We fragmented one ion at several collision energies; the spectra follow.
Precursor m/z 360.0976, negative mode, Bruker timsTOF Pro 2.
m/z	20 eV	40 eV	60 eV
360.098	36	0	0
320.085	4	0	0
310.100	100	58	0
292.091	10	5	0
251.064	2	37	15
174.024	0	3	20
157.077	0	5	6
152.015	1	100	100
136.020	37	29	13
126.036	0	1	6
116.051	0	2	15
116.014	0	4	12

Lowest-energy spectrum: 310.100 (C17H13FN3O2-) on top. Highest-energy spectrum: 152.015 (C7H3FNO2-) on top.
ADDUCT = [M-H]-
FORMULA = C18H14F3N3O2
SMILES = Cc1nn(-c2ccccc2)cc1C(=O)Nc1ccc(F)cc1OC(F)F
